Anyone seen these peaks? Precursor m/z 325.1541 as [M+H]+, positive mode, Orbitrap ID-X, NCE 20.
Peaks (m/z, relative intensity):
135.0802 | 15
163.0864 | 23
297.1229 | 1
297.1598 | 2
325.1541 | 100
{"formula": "C19H20N2O3", "smiles": "CCOc1ccc(CC(=O)Nc2ccc3c(c2)CC(=O)N3C)cc1"}
